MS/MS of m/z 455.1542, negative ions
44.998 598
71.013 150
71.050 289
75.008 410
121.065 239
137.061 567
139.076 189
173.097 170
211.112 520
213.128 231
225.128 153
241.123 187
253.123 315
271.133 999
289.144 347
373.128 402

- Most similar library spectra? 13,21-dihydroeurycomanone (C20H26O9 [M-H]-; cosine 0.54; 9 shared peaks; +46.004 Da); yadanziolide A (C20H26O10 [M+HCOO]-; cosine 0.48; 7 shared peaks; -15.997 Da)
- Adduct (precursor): [M+HCOO]-
- Neutral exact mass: 410.1577
- Elemental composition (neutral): C20H26O9
- Assign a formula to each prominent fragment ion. 373.128 C20H21O7-; 289.144 C17H21O4-; 271.133 C17H19O3-; 137.061 C8H9O2-; 121.065 C8H9O-; 75.008 C2H3O3-; 71.050 C4H7O-; 44.998 CHO2-
- Is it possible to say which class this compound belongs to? Prenol lipids / Terpene lactones
- Which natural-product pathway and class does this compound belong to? Terpenoids / Triterpenoids
- Can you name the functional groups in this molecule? lactone, ketone, alcohol
- In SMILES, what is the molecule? CC1=CC(=O)C(O)C2(C)C1CC1OC(=O)C(O)C3(O)C4(C)OCC13C2C(O)C4O
- Compound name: Bruceine D
- Instrument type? Orbitrap ID-X
- Which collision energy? NCE 60%
